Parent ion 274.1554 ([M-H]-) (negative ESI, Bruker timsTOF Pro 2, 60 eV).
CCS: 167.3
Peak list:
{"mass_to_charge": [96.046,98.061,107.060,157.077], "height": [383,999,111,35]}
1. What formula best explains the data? C15H21N3O2
2. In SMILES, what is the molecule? Cc1ncccc1NC(=O)CC(C)N1CCCCC1=O
